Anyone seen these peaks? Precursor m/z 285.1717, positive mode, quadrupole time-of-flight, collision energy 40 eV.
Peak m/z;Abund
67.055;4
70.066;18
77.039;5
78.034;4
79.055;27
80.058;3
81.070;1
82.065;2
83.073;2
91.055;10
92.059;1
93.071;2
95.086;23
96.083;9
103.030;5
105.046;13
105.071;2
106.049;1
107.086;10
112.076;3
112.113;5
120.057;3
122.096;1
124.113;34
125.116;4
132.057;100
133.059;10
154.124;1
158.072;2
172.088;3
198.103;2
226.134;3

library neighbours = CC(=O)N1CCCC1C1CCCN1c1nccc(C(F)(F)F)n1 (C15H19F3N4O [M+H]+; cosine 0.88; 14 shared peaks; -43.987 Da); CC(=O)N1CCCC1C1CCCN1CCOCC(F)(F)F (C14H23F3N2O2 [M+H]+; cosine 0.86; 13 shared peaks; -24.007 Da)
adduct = [M+H]+
neutral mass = 284.1637
formula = C16H20N4O
fragments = 132.057 C7H6N3+, 124.113 C8H14N+, 107.086 C8H11+, 105.046 C6H5N2+, 95.086 C7H11+, 91.055 C7H7+, 79.055 C6H7+, 70.066 C4H8N+
rdbe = 9
smiles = CC(=O)N1CCCC1C1CCCN1c1ncccc1C#N
